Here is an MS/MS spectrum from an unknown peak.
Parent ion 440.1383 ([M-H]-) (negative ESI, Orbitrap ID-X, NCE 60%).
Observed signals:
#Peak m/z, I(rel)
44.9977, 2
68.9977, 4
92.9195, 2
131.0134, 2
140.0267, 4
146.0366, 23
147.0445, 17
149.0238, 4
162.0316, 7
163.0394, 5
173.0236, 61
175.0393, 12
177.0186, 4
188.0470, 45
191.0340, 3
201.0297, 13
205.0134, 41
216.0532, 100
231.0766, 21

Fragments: 231.0766 C12H11N2O3-, 140.0267 C7H7ClN-
Formula: C23H24ClN3O4
Rdbe: 13
Smiles: COc1ccc(-c2ccc(=O)n(CCCC(=O)Nc3cccc(Cl)c3C)n2)cc1OC
